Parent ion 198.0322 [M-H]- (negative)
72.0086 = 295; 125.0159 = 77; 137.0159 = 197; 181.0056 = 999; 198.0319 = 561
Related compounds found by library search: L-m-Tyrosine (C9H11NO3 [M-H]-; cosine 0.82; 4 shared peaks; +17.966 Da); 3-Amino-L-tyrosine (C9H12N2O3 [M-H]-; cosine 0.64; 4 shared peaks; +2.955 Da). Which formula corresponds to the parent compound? C9H10ClNO2. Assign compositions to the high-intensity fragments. 181.0056 C9H6ClO2-; 137.0159 C8H6Cl-; 125.0159 C7H6Cl-; 72.0086 C2H2NO2-. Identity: Fenclonine. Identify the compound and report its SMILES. NC(Cc1ccc(Cl)cc1)C(=O)O. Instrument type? Orbitrap ID-X. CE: 20% (normalized).
